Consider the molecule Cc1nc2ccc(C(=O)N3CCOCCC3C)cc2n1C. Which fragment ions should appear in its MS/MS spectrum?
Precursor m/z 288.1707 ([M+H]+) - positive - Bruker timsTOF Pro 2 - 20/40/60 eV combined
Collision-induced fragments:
-----
Mz:288.1717; I:1000; annotation:C16H22N3O2+
Mz:146.0843; I:426; annotation:C9H10N2+
Mz:160.1001; I:143
Mz:145.0765; I:110; annotation:C9H9N2+
Mz:173.0859; I:70
Mz:131.0610; I:56; annotation:C8H7N2+
Mz:216.1137; I:49; annotation:C12H14N3O+
Mz:175.0873; I:34; annotation:C10H11N2O+
Mz:232.1088; I:25; annotation:C12H14N3O2+
Mz:104.0497; I:22
Mz:202.0977; I:21; annotation:C11H12N3O+
Mz:174.1134; I:21
-----
